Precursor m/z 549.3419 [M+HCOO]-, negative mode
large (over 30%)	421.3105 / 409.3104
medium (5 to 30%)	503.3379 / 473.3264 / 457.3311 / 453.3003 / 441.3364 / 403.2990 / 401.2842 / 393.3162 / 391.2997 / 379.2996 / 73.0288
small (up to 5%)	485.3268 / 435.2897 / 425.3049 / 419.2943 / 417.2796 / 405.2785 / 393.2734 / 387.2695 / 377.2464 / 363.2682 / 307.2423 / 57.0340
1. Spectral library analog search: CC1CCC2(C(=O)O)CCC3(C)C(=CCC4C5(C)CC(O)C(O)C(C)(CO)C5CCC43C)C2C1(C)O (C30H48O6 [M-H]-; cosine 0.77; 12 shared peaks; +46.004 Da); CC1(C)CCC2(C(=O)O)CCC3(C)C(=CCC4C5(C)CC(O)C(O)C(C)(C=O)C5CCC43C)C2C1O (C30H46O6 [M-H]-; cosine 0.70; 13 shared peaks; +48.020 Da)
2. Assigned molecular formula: C30H48O6
3. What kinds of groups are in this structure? carboxylic acid; alcohol
4. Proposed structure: CC1(C)CCC2(C(=O)O)CCC3(C)C(=CCC4C5(C)CC(O)C(O)C(C)(CO)C5CCC43C)C2C1O
5. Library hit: arjungenin
6. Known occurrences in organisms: Vochysia divergens, Terminalia engleri and others
7. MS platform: Orbitrap ID-X
8. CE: NCE 60
